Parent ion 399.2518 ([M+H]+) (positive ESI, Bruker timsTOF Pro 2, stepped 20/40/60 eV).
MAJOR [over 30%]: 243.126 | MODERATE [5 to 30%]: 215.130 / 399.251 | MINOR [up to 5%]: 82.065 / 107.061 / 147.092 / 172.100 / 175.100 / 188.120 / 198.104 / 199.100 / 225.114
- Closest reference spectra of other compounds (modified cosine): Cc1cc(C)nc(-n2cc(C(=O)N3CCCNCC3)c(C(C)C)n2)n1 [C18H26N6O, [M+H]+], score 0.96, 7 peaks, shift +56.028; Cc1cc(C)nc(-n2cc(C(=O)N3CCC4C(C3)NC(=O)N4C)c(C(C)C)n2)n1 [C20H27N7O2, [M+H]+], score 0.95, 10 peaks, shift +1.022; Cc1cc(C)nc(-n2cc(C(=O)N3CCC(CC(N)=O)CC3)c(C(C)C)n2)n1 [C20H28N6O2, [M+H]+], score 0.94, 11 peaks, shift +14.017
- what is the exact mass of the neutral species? 398.2430
- Which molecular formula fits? C21H30N6O2
- Structure, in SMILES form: CC(=O)N1CCC(CN(C)C(=O)c2cn(-c3nc(C)cc(C)n3)nc2C(C)C)C1
